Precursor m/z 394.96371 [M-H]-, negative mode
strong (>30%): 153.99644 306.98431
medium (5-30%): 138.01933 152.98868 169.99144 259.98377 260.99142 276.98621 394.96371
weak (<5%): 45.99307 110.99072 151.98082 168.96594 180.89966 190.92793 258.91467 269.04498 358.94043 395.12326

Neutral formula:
C14H8N2O8S2
Annotate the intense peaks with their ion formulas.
306.98431 C12H7N2O4S2-; 169.99144 C6H4NO3S-; 153.99644 C6H4NO2S-; 152.98868 C6H3NO2S-; 151.98082 C6H2NO2S-; 138.01933 C6H4NO3-
Report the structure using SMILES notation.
O=C(O)c1cc(SSc2ccc([N+](=O)[O-])c(C(=O)O)c2)ccc1[N+](=O)[O-]
Instrument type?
Orbitrap ID-X
CE:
15% (normalized)
